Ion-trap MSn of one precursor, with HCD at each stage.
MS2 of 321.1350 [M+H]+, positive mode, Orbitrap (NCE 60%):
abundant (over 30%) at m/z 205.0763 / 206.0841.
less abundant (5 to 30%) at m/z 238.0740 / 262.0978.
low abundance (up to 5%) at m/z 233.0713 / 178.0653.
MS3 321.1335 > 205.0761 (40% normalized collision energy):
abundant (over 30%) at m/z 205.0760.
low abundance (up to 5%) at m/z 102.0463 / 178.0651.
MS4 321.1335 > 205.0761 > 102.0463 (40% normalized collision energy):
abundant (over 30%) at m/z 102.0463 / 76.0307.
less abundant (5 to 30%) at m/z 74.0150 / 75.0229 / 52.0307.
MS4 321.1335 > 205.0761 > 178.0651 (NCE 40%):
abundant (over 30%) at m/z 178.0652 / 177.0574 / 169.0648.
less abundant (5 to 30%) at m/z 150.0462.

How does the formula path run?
C18H17N4O2+ -(C4H8N2O2)-> C14H9N2+ -(CHN)-> C13H8N+
FORMULA: C18H16N4O2
SMILES: CNC(=O)CNC(=O)c1cc(-c2ccccn2)nc2ccccc12
